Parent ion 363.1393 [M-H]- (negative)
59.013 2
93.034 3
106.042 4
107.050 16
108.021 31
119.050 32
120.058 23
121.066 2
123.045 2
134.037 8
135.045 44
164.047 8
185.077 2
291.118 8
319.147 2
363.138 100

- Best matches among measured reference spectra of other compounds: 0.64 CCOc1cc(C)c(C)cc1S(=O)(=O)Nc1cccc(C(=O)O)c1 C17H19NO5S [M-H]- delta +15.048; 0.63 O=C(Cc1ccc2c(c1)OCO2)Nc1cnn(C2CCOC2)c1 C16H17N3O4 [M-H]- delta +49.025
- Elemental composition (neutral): C23H21FO3
- Assigned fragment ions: 164.047 C9H8O3-; 135.045 C8H7O2-; 120.058 C8H8O-; 119.050 C8H7O-; 107.050 C7H7O-; 106.042 C7H6O-
- Assign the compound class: Benzene and substituted derivatives / Biphenyls and derivatives
- Best-matching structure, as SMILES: C(Cc1ccc(OCc2cc(F)ccc2-c2ccc(C)cc2)cc1)C(=O)O
- Instrument: Orbitrap ID-X, MSn scans merged into one pseudo-MS2
- Energy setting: merged NCE 20/30/40/60
